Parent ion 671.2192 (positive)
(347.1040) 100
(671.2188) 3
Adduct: [2M+Na]+
Formula: C15H20N2O4S
Rdbe: 7
Instrument: Bruker timsTOF Pro 2
Collision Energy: 20 eV
Ccs: 252.2
